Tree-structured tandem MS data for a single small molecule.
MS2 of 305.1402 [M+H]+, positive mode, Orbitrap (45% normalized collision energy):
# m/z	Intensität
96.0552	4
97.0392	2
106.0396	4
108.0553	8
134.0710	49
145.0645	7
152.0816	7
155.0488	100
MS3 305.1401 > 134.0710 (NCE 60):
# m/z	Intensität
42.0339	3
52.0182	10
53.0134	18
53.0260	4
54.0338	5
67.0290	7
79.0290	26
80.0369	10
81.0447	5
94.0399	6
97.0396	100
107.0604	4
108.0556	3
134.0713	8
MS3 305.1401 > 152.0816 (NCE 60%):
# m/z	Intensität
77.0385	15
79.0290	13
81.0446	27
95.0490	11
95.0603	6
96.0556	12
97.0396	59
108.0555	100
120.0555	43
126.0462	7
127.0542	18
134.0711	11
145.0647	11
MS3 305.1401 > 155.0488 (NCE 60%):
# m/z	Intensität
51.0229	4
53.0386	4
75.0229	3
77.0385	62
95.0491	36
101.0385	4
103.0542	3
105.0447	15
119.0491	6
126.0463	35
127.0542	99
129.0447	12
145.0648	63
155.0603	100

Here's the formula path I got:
C18H17N4O+ -(C11H9NO)-> C7H8N3+
C18H17N4O+ -(C7H10N4)-> C11H7O+
Q: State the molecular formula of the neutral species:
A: C18H16N4O
Q: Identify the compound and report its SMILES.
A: n1cccnc1NC1CN(C(=O)c2cccc3ccccc23)C1
